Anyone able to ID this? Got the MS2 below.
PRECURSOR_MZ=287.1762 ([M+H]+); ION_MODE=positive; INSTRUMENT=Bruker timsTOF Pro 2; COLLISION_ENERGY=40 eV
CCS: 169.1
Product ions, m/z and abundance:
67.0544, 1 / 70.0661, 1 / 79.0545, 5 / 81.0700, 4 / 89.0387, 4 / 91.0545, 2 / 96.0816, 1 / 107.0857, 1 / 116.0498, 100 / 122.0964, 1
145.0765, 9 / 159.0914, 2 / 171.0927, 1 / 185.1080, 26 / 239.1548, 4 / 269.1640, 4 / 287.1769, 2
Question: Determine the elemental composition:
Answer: C17H22N2O2
Question: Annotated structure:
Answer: N#Cc1cccc(CN2CCCC2C2COCCC2O)c1
Question: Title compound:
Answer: 3-{[2-(4-hydroxyoxan-3-yl)pyrrolidin-1-yl]methyl}benzonitrile
